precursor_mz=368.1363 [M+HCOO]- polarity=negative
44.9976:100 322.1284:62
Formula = C17H17N5O2
Smiles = n1(CC(=O)NCc2ccccc2)cnc2nc3n(c2c1=O)CCC3
Instrument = Orbitrap ID-X
Collision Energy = NCE 15%
